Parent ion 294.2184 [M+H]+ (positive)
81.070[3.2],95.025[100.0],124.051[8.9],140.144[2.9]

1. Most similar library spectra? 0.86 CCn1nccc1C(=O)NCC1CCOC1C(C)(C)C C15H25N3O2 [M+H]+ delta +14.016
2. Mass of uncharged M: 293.2103
3. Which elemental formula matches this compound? C16H27N3O2
4. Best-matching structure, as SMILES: CC(C)n1nccc1C(=O)NCC1CCOC1C(C)(C)C
5. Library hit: N-{[(2S,3R)-2-tert-butyloxolan-3-yl]methyl}-1-(propan-2-yl)-1H-pyrazole-5-carboxamide
6. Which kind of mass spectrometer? Bruker timsTOF Pro 2
7. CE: 40 eV
8. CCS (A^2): 177.6
